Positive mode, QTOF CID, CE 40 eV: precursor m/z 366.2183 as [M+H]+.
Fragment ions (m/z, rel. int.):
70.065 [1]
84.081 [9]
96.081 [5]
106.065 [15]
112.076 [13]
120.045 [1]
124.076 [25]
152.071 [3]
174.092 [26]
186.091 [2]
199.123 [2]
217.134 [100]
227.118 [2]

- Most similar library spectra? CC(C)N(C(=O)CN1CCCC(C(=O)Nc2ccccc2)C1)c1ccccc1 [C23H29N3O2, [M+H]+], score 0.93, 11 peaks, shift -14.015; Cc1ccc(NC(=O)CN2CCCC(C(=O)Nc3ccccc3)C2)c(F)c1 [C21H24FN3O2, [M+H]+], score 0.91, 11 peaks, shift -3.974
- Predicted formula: C22H27N3O2
- Note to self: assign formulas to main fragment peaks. 217.134 C13H17N2O+, 174.092 C11H12NO+, 124.076 C7H10NO+
- Signature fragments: 84.081 = tetrahydropyridinium (piperidine type)
- Report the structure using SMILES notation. CCN(C(=O)CN1CCCC(C(=O)Nc2ccccc2)C1)c1ccccc1
- Best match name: 1-{[ethyl(phenyl)carbamoyl]methyl}-N-phenylpiperidine-3-carboxamide
